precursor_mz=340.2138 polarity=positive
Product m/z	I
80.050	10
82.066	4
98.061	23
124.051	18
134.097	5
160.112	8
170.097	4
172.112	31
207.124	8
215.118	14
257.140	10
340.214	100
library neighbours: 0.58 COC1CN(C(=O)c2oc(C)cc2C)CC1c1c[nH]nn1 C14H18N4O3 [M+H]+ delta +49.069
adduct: [M+H]+
candidate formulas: C19H25N5O (+1.8 ppm), C17H30N3O2P (-3.1 ppm), C14H25F4N5 (+5.6 ppm), C12H30N5O4P (+8.8 ppm); 22 CHNOPSFCl formulas within 10 ppm
formula: C19H25N5O
smiles: CCn1cc(C(=O)N2CCC(N3CCc4ccccc4C3)CC2)nn1
instrument: Bruker timsTOF Pro 2
collision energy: 20/40/60 eV combined
ccs: 177.1
